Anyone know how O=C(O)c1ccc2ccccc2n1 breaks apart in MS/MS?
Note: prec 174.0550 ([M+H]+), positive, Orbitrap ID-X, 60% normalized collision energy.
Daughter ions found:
58.065: 3
75.023: 2
77.039: 3
91.054: 7
95.049: 12
101.039: 5
119.050: 10
128.050: 100
146.061: 31
